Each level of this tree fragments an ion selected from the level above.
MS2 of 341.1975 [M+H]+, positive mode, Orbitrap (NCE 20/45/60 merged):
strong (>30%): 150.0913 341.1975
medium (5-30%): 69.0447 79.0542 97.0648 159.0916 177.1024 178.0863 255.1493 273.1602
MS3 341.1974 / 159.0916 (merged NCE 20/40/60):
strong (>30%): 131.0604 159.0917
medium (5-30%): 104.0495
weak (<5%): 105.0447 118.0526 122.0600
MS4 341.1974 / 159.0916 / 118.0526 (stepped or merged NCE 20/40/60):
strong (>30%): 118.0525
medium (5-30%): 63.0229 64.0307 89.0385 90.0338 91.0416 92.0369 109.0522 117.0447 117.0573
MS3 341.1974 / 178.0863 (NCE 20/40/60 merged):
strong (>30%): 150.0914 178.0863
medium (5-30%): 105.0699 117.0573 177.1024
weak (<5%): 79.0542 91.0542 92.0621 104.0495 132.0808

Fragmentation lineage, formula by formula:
C19H25N4O2+, minus C9H14N2O2 gives C10H11N2+, minus C3H5 gives C7H6N2+
Q: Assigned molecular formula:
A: C19H24N4O2
Q: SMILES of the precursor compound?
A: c12cc(C(=O)NC3CC(Cn4ccnc4)CC3O)ncc1CCCC2
